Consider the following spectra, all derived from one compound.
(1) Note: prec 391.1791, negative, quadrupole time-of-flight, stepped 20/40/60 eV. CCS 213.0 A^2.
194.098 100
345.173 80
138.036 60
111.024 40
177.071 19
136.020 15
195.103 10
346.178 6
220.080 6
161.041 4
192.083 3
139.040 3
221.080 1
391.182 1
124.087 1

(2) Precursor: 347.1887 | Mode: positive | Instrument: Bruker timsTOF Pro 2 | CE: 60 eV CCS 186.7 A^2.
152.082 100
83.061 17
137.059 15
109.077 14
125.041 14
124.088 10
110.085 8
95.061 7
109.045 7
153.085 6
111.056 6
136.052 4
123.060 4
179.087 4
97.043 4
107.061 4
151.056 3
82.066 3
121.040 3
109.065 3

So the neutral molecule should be 346.1809 from 391.1791 as [M+HCOO]-; 346.1814 from 347.1887 as [M+H]+.
FORMULA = C18H23FN4O2
FRAGMENTS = from the [M+H]+ precursor, 179.087 C11H12FO+, 125.041 C7H6FO+, 123.060 C8H8F+, 110.085 C6H10N2+, 109.045 C7H6F+
SMILES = Cc1nn(C)c(C)c1NC(=O)NC1CC(C)(C)Oc2cc(F)ccc21
